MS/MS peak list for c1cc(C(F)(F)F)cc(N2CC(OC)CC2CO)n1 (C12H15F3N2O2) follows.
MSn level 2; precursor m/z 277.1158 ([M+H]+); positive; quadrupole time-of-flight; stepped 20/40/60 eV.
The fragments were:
INTENSE (> 30 %): 146.0217 / 277.1165
MODERATE (5–30 %): 126.0153 / 163.0482 / 175.0482 / 187.0483 / 189.0636 / 199.0489 / 200.0598 / 201.0639 / 219.0742 / 227.0795 / 245.0902 / 259.1060
FAINT (≤ 5 %): 117.0576 / 118.0532 / 185.0454 / 186.0469 / 212.0563 / 215.0796
